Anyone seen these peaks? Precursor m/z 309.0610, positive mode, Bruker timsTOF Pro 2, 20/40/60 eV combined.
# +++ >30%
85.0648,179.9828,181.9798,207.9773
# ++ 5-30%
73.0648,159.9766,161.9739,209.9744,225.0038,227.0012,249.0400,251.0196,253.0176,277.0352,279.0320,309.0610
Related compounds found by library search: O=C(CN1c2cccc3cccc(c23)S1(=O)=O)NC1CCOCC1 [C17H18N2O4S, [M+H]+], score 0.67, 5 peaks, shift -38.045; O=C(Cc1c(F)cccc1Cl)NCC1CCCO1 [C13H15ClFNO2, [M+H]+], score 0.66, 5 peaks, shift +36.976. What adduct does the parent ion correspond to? [M+H]+. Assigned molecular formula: C12H12ClF3N2O2. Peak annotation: 251.0196 C9H7ClF3N2O+, 225.0038 C7H5ClF3N2O+, 207.9773 C7H2ClF3NO+, 179.9828 C6H2ClF3N+, 85.0648 C5H9O+. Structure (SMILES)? COC1(C)CC1NC(=O)c1ncc(C(F)(F)F)cc1Cl.
